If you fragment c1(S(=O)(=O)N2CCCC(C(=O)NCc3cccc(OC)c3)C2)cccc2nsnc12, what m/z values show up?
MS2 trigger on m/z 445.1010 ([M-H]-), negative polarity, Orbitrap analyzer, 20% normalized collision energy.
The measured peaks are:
150.996 14
198.963 100
218.075 8
